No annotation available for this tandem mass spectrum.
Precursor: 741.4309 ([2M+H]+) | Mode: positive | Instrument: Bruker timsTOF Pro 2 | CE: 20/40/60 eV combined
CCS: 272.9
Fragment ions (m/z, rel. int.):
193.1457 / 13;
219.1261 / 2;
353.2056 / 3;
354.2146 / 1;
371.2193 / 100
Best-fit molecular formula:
C19H26N6O2
Assigned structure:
CC1Cc2c(C(=O)N3CCC(c4nncn4C4CC4)CC3)n[nH]c2C(C)O1
